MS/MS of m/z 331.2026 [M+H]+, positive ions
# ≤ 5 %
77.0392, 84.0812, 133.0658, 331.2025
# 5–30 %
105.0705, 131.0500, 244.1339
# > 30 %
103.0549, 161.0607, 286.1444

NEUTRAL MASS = 330.1943
FORMULA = C19H26N2O3
FRAGMENTS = 286.1444 C17H20NO3+; 244.1339 C15H18NO2+; 161.0607 C10H9O2+; 133.0658 C9H9O+; 131.0500 C9H7O+; 105.0705 C8H9+; 103.0549 C8H7+; 77.0392 C6H5+
NEUTRAL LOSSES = C2H7N (dimethylamine or ethylamine) to 286.1444
DIAGNOSTIC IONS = 77.0392 = phenyl
SMILES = N(CC)C(=O)CC1CCCCN1C(=O)c1cccc2c1CCOC2
INSTRUMENT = Bruker timsTOF Pro 2
COLLISION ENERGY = 20/40/60 eV combined
CCS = 181.5
